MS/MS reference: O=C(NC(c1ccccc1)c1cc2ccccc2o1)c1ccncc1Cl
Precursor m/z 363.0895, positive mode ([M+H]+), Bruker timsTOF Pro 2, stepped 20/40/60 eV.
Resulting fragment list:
mz | Height | assignment
114.0110 | 15 | C5H5ClN+
178.0782 | 50 | C14H10+
179.0853 | 27 | C14H11+
207.0811 | 100 | C15H11O+
222.0920 | 28 | C15H12NO+
363.0904 | 33 | C21H16ClN2O2+
Collision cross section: 192.2
